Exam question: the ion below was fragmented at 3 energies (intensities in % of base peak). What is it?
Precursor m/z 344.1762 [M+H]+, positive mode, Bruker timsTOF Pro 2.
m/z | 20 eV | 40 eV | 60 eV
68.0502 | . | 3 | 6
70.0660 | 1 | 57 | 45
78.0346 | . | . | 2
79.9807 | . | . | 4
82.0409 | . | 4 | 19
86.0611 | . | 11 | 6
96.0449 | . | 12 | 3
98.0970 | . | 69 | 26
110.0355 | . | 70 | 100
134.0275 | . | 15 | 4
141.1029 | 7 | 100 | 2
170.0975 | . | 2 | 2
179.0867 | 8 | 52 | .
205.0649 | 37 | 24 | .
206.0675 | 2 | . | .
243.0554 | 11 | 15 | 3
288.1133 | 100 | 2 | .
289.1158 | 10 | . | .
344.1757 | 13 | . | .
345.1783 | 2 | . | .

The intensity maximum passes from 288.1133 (C10H18N5O3S+) at low energy to 110.0355 (C4H4N3O+) at high energy.
Formula: C14H25N5O3S
Smiles: CCNS(=O)(=O)C1CCN(C(=O)Nc2cnn(C(C)(C)C)c2)C1
Name: N-(1-tert-butyl-1H-pyrazol-4-yl)-3-(ethylsulfamoyl)pyrrolidine-1-carboxamide
